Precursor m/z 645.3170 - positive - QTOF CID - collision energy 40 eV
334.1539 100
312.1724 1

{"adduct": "[2M+Na]+", "neutral_mass": "311.1634", "formula": "C18H21N3O2"}
